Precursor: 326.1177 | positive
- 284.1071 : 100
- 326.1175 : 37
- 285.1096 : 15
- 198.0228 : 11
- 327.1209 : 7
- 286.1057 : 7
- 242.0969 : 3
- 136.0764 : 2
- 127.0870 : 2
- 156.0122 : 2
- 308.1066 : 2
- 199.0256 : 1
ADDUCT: [M+H]+
CANDIDATE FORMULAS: C14H19N3O4S (+2.4 ppm), C12H16FN7OS (-5.2 ppm), C14H20ClN5S (-7.3 ppm), C15H20NO5P (+7.7 ppm), C11H20F5NO2S (-9.4 ppm); 56 CHNOPSFCl formulas within 10 ppm
FORMULA: C14H19N3O4S
PRECURSOR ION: C14H20N3O4S+
SMILES: CC(=O)Nc1ccc(S(=O)(=O)N2CCN(C(C)=O)CC2)cc1
INSTRUMENT: Bruker timsTOF Pro 2
COLLISION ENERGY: 20 eV
CCS: 163.7
